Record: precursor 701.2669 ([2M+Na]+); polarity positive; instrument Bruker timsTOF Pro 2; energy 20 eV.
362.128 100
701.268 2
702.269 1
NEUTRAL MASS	339.1383
FORMULA	C19H18FN3O2
